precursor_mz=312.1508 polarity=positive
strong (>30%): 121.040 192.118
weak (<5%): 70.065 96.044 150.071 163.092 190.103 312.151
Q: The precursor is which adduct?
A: [M+H]+
Q: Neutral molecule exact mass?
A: 311.1434
Q: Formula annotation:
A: C18H18FN3O
Q: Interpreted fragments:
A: 192.118 C12H15FN+, 121.040 C6H5N2O+, 96.044 C5H6NO+
Q: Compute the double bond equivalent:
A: 11
Q: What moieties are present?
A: urea; benzene ring; pyridine; aryl fluoride
Q: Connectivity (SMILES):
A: O=C(Nc1ccncc1)N1CCC(=Cc2ccccc2F)CC1
Q: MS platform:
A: Orbitrap ID-X
Q: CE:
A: 30% (normalized)
